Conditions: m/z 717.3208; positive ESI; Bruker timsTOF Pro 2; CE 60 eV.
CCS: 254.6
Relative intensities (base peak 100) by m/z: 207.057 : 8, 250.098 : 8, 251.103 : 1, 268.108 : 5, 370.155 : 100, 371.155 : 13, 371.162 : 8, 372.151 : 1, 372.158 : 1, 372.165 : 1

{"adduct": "[2M+Na]+", "formula": "C18H22FN3O3", "precursor_ion": "C36H44F2N6NaO6+", "fragments": "268.108 C15H14N3O2+, 250.098 C15H12N3O+", "smiles": "O=C1NCCN1c1ccc(F)c(C(=O)N2CCOCC23CCCC3)c1"}
